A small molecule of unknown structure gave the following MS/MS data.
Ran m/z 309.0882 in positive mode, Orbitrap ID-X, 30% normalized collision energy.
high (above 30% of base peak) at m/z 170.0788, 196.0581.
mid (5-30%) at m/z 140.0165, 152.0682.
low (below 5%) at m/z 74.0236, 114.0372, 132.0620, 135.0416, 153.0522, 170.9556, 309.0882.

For [M+H]+ the neutral molecule weighs 309.0882 - 1.0073 = 308.0809.
Of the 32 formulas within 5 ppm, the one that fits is C12H15F3N2O2S (+0.9 ppm, RDBE 5).
Identify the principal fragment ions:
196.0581 C7H9F3NO2+, loss of C5H7NS
170.0788 C6H11F3NO+, loss of C6H5NOS
152.0682 C6H9F3N+, loss of C6H7NO2S
140.0165 C6H6NOS+, loss of C6H10F3NO
132.0620 C6H8F2N+, loss of C6H8FNO2S
In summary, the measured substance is Cc1cscc1NC(=O)N1CCC(O)(C(F)(F)F)CC1, of composition C12H15F3N2O2S.
